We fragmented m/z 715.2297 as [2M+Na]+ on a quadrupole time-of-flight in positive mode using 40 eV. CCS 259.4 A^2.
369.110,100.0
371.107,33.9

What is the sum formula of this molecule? C17H19ClN4O2
